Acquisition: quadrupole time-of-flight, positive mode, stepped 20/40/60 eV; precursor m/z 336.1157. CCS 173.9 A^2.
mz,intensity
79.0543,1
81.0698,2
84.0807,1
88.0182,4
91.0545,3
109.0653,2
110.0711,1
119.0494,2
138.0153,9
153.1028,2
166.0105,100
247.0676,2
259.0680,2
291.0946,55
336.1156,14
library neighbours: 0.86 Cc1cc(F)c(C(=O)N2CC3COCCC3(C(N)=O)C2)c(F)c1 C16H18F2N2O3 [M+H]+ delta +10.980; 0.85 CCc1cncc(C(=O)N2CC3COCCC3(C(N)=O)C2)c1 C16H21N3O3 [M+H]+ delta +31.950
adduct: [M+H]+
formula: C16H15F2N3O3
precursor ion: C16H16F2N3O3+
rdbe: 10
smiles: N#Cc1cc(F)c(C(=O)N2CC3COCCC3(C(N)=O)C2)c(F)c1
